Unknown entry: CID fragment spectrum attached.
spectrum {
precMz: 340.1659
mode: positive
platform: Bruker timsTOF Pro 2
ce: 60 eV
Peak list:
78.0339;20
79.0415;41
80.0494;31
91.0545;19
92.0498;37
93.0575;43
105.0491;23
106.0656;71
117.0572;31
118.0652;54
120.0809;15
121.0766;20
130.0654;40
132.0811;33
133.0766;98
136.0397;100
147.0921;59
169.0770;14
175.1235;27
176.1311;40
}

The [M+H]+ assignment implies a neutral mass of 340.1659 - 1.0073 = 339.1586 Da.
Even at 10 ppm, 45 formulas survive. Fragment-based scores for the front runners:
C19H21N3O3 +1.0 ppm, 97%
C16H22FN3O4 -2.4 ppm, 96%
C13H22N7O2P +4.0 ppm, 97%
C12H18FN9O2 +5.5 ppm, 97%
Equal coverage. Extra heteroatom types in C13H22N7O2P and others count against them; C19H21N3O3 stands (+1.0 ppm, RDBE 11).
Assign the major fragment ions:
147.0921 C9H11N2+, loss of C10H11NO3
136.0397 C7H6NO2+, loss of C12H16N2O
133.0766 C8H9N2+, loss of C11H13NO3
118.0652 C8H8N+, loss of C11H14N2O3
106.0656 C7H8N+, loss of C12H14N2O3
93.0575 C6H7N+, loss of C13H15N2O3
79.0415 C5H5N+, loss of C14H17N2O3
Interpreted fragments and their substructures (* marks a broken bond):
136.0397 *c1cccc(C(=O)OC)n1
118.0652 *CCC(*)c1ccncc1
106.0656 *CC(*)c1ccncc1
93.0575 *C(*)c1ccncc1
The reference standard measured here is methyl 6-[2-(pyridin-4-yl)azepane-1-carbonyl]pyridine-2-carboxylate, C19H21N3O3, COC(=O)c1cccc(C(=O)N2CCCCCC2c2ccncc2)n1.
